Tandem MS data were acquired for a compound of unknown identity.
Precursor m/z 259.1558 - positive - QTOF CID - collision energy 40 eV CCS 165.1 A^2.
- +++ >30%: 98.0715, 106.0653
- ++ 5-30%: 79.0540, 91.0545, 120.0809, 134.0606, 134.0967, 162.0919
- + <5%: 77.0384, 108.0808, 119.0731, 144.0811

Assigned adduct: [M+H]+. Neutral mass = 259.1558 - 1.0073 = 258.1485 Da.
Within 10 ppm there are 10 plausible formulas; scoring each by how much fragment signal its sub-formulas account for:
C14H18N4O +1.8 ppm, 100%
C11H19FN4O2 -2.6 ppm, 85%
C12H23N2O2P -4.6 ppm, 78%
C7H15FN10 +7.8 ppm, 86%
Result: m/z 162.0919 explained (C10H12NO+, C14H18N4O); not explained (C7H15FN10).
Result: C14H18N4O explains the most MS/MS signal at +1.8 ppm, RDBE 8.
Product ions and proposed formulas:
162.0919 C10H12NO+, loss of C4H7N3
134.0606 C8H8NO+, loss of C6H11N3
120.0809 C8H10N+, loss of C6H9N3O
106.0653 C7H8N+, loss of C7H11N3O
98.0715 C4H8N3+, loss of C10H11NO
91.0545 C7H7+, loss of C7H12N4O
79.0540 C6H7+, loss of C8H12N4O
It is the C14H18N4O compound drawn as Cc1ccc(NC(=O)CCn2nc(C)nc2C)cc1.
Alternative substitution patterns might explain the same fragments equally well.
